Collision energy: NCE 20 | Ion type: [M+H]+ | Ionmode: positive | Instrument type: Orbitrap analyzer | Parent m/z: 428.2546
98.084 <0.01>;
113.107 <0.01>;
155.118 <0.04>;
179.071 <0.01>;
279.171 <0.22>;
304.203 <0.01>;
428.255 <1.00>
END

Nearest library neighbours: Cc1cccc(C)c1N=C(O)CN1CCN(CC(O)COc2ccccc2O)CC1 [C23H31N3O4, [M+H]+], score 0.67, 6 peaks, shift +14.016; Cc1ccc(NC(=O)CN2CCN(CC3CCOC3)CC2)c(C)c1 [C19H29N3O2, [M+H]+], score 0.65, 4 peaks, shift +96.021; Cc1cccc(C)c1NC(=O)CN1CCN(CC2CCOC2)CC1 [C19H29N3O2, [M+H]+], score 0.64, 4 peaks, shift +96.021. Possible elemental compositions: C24H33N3O4 (+0.5 ppm), C17H39ClN5O3P (-1.4 ppm), C20H40F2NO2PS (-2.9 ppm), C21H40ClF2NOS (-3.3 ppm), C15H32F3N9S (+4.6 ppm); 35 CHNOPSFCl formulas within 5 ppm. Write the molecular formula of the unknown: C24H33N3O4. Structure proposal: COc1ccccc1OCC(O)CN1CCN(CC(=O)Nc2c(C)cccc2C)CC1. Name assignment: ranolazine.
